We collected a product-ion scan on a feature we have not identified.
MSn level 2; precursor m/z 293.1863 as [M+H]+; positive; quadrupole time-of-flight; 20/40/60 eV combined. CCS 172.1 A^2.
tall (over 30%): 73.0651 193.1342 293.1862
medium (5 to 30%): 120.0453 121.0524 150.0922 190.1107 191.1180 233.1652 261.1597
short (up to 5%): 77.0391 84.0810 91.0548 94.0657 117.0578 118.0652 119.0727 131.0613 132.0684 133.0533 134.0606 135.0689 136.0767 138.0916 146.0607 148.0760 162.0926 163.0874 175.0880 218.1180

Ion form [M+H]+; neutral M computed as 293.1863 - 1.0073 = 292.1790.
There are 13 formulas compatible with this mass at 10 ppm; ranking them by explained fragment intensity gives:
C16H24N2O3 +1.1 ppm, 100%
C9H21FN8O2 +6.4 ppm, 85%
C14H21FN6 -7.4 ppm, 85%
C10H25N6O2P +4.7 ppm, 84%
C14H29O4P -4.5 ppm, 74%
m/z 261.1597 is explained by C16H24N2O3 as C15H21N2O2+; no subformula of C14H21FN6 matches it.
Fragment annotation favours C16H24N2O3, with a +1.1 ppm error and RDBE of 6.
Assigned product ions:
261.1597 C15H21N2O2+, loss of methanol (CH4O)
233.1652 C14H21N2O+, loss of C2H4O2
193.1342 C11H17N2O+, loss of C5H8O2
191.1180 C11H15N2O+, loss of C5H10O2
190.1107 C11H14N2O+, loss of C5H11O2
150.0922 C9H12NO+, loss of C7H13NO2
121.0524 C7H7NO+, loss of C9H18NO2
120.0453 C7H6NO+, loss of C9H19NO2
73.0651 C4H9O+, loss of C12H16N2O2
Annotation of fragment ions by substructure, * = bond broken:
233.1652 *c1ccccc1N1CCN(C(=O)C(*)(C)C)CC1
193.1342 *N1CCN(c2ccccc2OC)CC1
191.1180 *N1CCN(c2ccccc2OC)CC1
190.1107 *N1CCN(c2ccccc2OC)CC1
The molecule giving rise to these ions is COc1ccccc1N1CCN(C(=O)C(C)(C)OC)CC1 (C16H24N2O3).
